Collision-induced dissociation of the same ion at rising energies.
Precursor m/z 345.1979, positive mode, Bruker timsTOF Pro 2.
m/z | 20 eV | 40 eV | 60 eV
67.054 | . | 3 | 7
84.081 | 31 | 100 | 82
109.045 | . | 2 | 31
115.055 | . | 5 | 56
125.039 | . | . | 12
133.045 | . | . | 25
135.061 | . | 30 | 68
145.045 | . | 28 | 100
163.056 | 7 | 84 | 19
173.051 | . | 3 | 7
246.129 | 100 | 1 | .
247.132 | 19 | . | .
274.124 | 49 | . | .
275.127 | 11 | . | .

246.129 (C15H17FNO+) is most intense at low collision energy but is overtaken by 145.045 (C10H6F+) at high collision energy.
Question: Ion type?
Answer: [M+H]+
Question: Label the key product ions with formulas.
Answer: 274.124 C16H17FNO2+, 246.129 C15H17FNO+, 163.056 C10H8FO+, 145.045 C10H6F+, 135.061 C9H8F+, 133.045 C9H6F+, 125.039 C10H5+, 115.055 C9H7+
Question: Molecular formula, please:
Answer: C20H25FN2O2
Question: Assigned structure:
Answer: O=C(NC1(C(=O)NCC2CC2)CCCC1)C1CC1c1cccc(F)c1
